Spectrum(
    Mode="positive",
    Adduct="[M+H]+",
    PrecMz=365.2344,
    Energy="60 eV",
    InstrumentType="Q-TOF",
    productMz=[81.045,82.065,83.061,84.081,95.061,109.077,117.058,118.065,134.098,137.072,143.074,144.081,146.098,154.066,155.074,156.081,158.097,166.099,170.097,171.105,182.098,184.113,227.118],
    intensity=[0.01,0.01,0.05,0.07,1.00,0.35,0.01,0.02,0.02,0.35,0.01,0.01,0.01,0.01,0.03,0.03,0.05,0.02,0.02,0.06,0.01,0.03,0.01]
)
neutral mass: 364.2263
precursor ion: C22H29N4O+
fragments: 137.072 C7H9N2O+, 109.077 C6H9N2+, 95.061 C5H7N2+
diagnostic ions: 84.081 = tetrahydropyridinium (piperidine type)
formula: C22H28N4O
rdbe: 11
groups: amide, benzene ring, indole, piperidine, imidazole
smiles: CCc1cccc2c(C3CCN(C(=O)CCc4cncn4C)CC3)c[nH]c12
